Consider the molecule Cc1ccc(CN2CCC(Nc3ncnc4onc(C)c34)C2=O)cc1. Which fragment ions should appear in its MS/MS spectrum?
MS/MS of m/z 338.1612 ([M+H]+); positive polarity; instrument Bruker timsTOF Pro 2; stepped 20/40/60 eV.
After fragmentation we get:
79.054 (22, C6H7+), 105.070 (38, C8H9+), 149.109 (100, C9H13N2+), 149.124 (32), 338.159 (90, C18H20N5O2+)
